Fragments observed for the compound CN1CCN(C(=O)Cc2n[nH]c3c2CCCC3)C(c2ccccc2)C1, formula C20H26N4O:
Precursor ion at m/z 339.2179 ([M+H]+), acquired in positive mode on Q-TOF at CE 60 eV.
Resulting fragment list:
mz <- c(91.0552, 105.0706, 107.0611, 108.0817, 119.0737, 134.0976, 135.0925, 162.1032, 163.0872, 206.1300)
intensity <- c(3, 2, 14, 3, 3, 9, 100, 8, 8, 3)
Ion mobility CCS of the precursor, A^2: 185.9
